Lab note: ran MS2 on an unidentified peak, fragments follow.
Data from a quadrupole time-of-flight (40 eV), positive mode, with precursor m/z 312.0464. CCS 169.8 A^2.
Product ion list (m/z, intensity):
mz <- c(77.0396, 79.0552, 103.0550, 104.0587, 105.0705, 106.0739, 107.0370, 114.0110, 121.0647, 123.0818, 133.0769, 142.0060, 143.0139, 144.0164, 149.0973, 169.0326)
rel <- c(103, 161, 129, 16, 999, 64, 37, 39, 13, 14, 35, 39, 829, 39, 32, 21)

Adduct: [M+H]+
Formula: C14H14ClNO3S
Groups: phenol; aniline nitrogen; sulfonamide; benzene ring; aryl chloride
Smiles: Cc1ccc(S(=O)(=O)Nc2c(O)cccc2Cl)cc1C
